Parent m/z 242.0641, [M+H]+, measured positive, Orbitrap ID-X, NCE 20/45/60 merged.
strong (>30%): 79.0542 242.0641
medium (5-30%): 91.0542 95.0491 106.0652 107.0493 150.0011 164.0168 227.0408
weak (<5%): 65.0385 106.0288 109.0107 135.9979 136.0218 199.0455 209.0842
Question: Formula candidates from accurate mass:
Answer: C6H13ClFN5S (+1.7 ppm), C11H12FNO2S (-1.9 ppm), C8H10F3NO4 (+2.6 ppm), C14H11NOS (+2.9 ppm); 5 CHNOPSFCl formulas within 5 ppm
Question: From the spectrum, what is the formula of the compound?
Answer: C14H11NOS
Question: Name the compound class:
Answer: Organoheterocyclic compounds > Benzothiazoles
Question: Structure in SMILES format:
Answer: Cc1ccc(-n2sc3ccccc3c2=O)cc1
Question: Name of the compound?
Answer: PBIT
